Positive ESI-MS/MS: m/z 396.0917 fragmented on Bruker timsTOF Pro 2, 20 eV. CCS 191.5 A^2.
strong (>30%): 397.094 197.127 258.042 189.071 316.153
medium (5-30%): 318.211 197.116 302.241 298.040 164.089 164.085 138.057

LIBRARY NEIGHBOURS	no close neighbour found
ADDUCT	[M+H]+
FORMULA	C18H18FNO6S
FRAGMENTS	298.040 C12H12NO6S+, 164.085 C10H11FN+
RDBE	10
SMILES	COc1ccc(S(=O)(=O)N2CCOCC2c2cccc(F)c2)cc1C(=O)O
NAME	5-{[3-(3-fluorophenyl)morpholin-4-yl]sulfonyl}-2-methoxybenzoic acid
